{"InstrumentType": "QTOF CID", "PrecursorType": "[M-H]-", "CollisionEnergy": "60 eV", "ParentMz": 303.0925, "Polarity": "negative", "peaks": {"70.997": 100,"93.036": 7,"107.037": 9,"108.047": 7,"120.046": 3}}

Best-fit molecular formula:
C14H16N4O2S
Proposed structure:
Cc1nnsc1C(=O)N1CCN(c2ccccc2O)CC1
